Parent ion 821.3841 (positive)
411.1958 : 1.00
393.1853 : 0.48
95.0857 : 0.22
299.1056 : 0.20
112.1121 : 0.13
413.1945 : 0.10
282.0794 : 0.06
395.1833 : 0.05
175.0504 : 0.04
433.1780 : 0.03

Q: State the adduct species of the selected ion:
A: [2M+H]+
Q: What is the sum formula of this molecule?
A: C20H30N2O5S
Q: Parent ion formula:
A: C40H61N4O10S2+
Q: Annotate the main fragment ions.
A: 299.1056 C13H19N2O4S+; 282.0794 C13H16NO4S+; 112.1121 C7H14N+; 95.0857 C7H11+
Q: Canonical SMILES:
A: CC1(CO)CCCC1NC(=O)CCc1ccc(S(=O)(=O)N2CCOCC2)cc1
Q: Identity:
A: N-[2-(hydroxymethyl)-2-methylcyclopentyl]-3-[4-(morpholine-4-sulfonyl)phenyl]propanamide
Q: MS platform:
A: Bruker timsTOF Pro 2
Q: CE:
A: stepped 20/40/60 eV
Q: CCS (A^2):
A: 279.2
